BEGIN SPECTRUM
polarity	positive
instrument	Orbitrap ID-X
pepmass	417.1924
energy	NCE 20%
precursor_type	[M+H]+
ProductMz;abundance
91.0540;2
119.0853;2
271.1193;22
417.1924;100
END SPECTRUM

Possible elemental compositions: C24H24N4O3 (+0.7 ppm), C17H30ClN6O2P (-1.2 ppm), C14H30F2N6O2S2 (+2.8 ppm), C16H28F4N4O2S (-4.3 ppm); 69 CHNOPSFCl formulas within 5 ppm. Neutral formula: C24H24N4O3. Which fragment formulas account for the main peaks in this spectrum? 271.1193 C14H15N4O2+. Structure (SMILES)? CCC(C(=O)Nc1cc(-c2cn3nc(OC)ccc3n2)ccc1OC)c1ccccc1.
